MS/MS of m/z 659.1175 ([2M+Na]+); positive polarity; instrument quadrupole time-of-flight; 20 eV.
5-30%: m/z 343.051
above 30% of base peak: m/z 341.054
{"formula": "C13H13F3N2O2S"}
